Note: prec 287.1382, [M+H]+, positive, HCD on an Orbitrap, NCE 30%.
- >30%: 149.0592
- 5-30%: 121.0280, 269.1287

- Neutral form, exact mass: 286.1317
- Candidate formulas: C8H22N4O5S (-0.6 ppm), C10H19N6O2P (+0.7 ppm), C16H18N2O3 (-2.9 ppm), C16H21ClF2 (+3.3 ppm); 14 CHNOPSFCl formulas within 5 ppm
- Proposed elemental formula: C16H18N2O3
- Key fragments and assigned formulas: 269.1287 C16H17N2O2+, 149.0592 C9H9O2+, 121.0280 C7H5O2+
- Which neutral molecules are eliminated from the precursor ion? H2O (water) to 269.1287
- What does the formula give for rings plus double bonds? 9
- Structure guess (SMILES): CCOc1ccc(C(=O)Nc2c(C)ccn(C)c2=O)cc1
